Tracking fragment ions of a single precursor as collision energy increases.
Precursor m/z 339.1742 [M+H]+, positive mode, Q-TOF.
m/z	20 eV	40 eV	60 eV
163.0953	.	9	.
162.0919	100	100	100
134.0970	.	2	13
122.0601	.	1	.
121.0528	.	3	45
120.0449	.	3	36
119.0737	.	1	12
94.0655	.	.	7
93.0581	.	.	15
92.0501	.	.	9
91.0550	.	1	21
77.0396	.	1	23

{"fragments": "162.0919 C10H12NO+; 134.0970 C9H12N+; 121.0528 C7H7NO+; 120.0449 C7H6NO+; 119.0737 C8H9N+; 93.0581 C6H7N+; 91.0550 C7H7+; 77.0396 C6H5+", "formula": "C17H26N2O3S", "smiles": "Cc1cc(C(=O)NC2CCCCC2S(C)(=O)=O)c(C)n1C1CC1"}
